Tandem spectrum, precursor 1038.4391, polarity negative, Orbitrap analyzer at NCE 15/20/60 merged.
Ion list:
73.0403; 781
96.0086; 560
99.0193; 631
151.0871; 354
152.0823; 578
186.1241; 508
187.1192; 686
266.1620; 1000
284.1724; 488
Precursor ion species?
[M+HCOO]-
So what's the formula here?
C43H67N11O12S2
Natural-product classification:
Amino acids and Peptides; Oligopeptides
Write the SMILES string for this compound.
CCOc1ccc(CC2NC(=O)CCSSCC(C(=O)N3CCCC3C(=O)NC(CCCN)C(=O)NCC(N)=O)NC(=O)C(CC(N)=O)NC(=O)C(C(C)O)NC(=O)C(C(C)CC)NC2=O)cc1
Identity:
Atosiban
Organisms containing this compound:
Taiwanofungus camphoratus
